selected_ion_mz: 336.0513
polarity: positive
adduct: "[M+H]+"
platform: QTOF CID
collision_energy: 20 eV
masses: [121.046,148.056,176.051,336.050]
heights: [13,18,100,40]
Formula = C16H11F2NO3S
Fragments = 176.051 C10H7FNO+
Smiles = c1cc(F)ccc1-c1nc(CS(=O)(=O)c2ccc(F)cc2)co1
